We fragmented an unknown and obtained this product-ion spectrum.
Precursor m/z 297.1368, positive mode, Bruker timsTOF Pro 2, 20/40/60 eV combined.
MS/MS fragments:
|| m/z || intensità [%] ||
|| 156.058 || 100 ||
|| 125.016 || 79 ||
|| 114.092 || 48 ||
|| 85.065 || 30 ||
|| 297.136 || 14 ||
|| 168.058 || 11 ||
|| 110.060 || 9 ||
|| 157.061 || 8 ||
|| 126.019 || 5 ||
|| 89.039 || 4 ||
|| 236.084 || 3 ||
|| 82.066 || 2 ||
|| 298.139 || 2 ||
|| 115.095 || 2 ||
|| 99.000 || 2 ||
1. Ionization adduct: [M+H]+
2. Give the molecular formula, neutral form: C15H21ClN2O2
3. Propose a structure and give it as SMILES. COC1(C(=O)N(C)Cc2ccccc2Cl)CCNCC1
